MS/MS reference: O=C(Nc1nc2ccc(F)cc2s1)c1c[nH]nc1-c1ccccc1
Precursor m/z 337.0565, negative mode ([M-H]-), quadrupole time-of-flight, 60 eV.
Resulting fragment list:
HIGH [>30%] | 115.056, 143.062, 167.009 [C7H4FN2S-]
MID [5-30%] | 115.029, 119.991, 147.002 [C7H3N2S-]
LOW [<5%] | 145.993 [C7H2N2S-]
CCS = 178.8
